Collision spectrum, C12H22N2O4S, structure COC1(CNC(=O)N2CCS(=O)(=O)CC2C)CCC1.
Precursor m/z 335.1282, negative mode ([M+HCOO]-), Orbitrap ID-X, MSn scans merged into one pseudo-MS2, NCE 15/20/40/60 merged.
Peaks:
41.9983[8] (CNO-);
42.0348[5] (C2H4N-);
44.9977[99];
56.0504[7] (C3H6N-);
63.9623[100] (O2S-);
64.9702[8] (HO2S-);
78.9858[6] (CH3O2S-);
84.0818[3] (C5H10N-);
108.0455[3] (C6H6NO-);
125.0721[3] (C6H9N2O-);
131.0170[8] (C5H7O2S-);
148.0436[90] (C5H10NO2S-);
151.0877[9] (C8H11N2O-);
157.0981[10] (C7H13N2O2-);
183.1137[63] (C9H15N2O2-);
289.1223[76] (C12H21N2O4S-)
